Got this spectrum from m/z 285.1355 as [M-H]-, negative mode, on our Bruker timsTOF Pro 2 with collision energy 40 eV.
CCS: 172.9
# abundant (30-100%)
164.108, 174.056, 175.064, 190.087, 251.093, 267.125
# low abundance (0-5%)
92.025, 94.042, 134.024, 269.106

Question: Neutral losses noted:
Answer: H2O (water) to 267.125
Question: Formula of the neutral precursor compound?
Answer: C15H18N4O2
Question: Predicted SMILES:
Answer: CC(C)(C)c1ccc(O)c(NC(=O)c2nccnc2N)c1
Question: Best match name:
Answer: 3-amino-N-(5-tert-butyl-2-hydroxyphenyl)pyrazine-2-carboxamide
